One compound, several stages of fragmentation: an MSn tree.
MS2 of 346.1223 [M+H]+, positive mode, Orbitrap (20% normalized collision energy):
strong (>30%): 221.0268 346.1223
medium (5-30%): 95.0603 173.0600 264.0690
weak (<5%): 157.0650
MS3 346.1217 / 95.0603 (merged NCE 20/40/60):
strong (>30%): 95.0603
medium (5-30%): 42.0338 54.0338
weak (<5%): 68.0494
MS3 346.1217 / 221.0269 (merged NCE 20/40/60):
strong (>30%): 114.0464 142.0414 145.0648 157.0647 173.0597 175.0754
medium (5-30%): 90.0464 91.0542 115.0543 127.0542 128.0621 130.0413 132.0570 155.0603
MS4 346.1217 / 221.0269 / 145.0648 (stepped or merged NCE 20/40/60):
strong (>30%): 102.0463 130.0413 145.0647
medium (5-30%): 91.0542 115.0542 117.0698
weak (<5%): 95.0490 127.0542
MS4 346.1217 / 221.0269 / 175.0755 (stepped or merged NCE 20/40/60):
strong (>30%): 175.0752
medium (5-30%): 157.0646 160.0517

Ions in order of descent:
C17H20N3O3S+, minus C12H13NO3S gives C5H7N2+
C17H20N3O3S+, minus C6H11N3 gives C11H9O3S+, minus CO2S gives C10H9O+
- Which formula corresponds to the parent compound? C17H19N3O3S
- 2D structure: COc1ccc(S(=O)(=O)N(C)Cc2cnn(C)c2)c2ccccc12
